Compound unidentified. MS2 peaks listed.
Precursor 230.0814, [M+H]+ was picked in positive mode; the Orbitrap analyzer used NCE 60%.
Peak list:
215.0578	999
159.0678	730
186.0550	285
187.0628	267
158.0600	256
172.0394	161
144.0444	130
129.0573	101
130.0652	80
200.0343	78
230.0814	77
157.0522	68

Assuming [M+H]+, what neutral mass results? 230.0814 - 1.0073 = 229.0741 Da.
Candidates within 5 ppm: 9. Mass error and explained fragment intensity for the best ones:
C5H13ClFN5O2 -0.2 ppm, 69%
C13H11NO3 +1.0 ppm, 100%
C11H13F2NS +1.9 ppm, 40%
C8H12ClN5O +4.7 ppm, 14%
Fragment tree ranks C13H11NO3 first (+1.0 ppm, RDBE 9).
Proposed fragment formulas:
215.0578 C12H9NO3+, loss of a methyl radical (CH3)
200.0343 C11H6NO3+, loss of C2H6
187.0628 C11H9NO2+, loss of C2H3O
186.0550 C11H8NO2+, loss of C2H4O
172.0394 C10H6NO2+, loss of C3H6O
158.0600 C10H8NO+, loss of C3H4O2
157.0522 C10H7NO+, loss of C3H5O2
Matched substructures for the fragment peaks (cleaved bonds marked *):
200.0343 *Oc1ccc2c(O*)c3ccoc3nc2c1
Likely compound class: Organoheterocyclic compounds / Quinolines and derivatives
Q: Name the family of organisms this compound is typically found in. Rutaceae
Top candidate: Evolitrine, C13H11NO3, SMILES COc1ccc2c(OC)c3ccoc3nc2c1
